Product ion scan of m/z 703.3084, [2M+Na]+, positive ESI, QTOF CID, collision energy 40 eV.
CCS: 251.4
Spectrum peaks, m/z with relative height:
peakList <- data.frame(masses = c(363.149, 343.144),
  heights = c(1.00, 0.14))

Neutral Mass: 340.1598
Formula: C17H22F2N2O3
